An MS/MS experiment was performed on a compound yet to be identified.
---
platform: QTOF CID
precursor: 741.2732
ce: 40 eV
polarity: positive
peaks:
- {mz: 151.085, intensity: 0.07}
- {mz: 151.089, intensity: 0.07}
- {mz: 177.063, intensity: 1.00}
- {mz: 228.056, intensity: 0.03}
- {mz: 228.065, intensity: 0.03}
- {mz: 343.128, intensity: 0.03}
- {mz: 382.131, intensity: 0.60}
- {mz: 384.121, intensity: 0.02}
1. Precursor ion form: [2M+Na]+
2. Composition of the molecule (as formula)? C17H21N5O2S
3. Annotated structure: Cc1cc(C)cc(-c2nnc(NC(=O)NC3CCC(=O)N(C)C3)s2)c1
